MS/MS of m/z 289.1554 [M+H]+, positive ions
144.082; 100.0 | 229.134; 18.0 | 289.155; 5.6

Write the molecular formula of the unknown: C16H20N2O3. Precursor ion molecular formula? C16H21N2O3+. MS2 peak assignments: 229.134 C14H17N2O+, 144.082 C10H10N+. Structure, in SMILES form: COC(=O)C(C)(C)NC(=O)Cn1cc(C)c2ccccc21. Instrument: Bruker timsTOF Pro 2. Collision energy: 20 eV. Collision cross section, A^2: 171.3.
